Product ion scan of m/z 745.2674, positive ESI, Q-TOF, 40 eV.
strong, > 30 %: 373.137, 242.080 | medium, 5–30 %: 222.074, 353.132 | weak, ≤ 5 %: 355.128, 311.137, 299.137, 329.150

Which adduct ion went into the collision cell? [2M+H]+
Predicted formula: C17H19F3N2O4
Main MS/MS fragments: 373.137 C17H20F3N2O4+
What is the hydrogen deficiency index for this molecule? 8
Contained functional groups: carboxylic acid, amide, lactam, benzene ring, trifluoromethyl
Putative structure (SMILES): CC(C)(C(=O)O)C(=O)NC1CC(=O)N(Cc2ccccc2C(F)(F)F)C1
